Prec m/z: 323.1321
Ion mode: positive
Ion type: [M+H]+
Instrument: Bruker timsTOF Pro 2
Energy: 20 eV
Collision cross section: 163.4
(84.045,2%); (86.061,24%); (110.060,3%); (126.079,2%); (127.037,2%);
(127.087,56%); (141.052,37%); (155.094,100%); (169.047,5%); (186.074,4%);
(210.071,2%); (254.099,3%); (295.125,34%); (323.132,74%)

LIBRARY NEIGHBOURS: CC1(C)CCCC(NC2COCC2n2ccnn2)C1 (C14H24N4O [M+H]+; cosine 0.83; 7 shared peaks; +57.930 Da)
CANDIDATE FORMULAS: C8H16F2N10S (0.0 ppm), C15H16F2N4O2 (+2.1 ppm), C11H21F3O7 (+2.8 ppm), C11H23N4O3PS (+6.1 ppm); 51 CHNOPSFCl formulas within 10 ppm
FORMULA: C15H16F2N4O2
FRAGMENTS: 254.099 C13H14F2NO2+, 186.074 C9H10F2NO+, 169.047 C9H7F2O+, 141.052 C8H7F2+, 110.060 C6H8NO+, 86.061 C4H8NO+
GROUPS: amide, benzene ring, aryl fluoride
SMILES: O=C(CCc1cc(F)ccc1F)NC1COCC1n1ccnn1
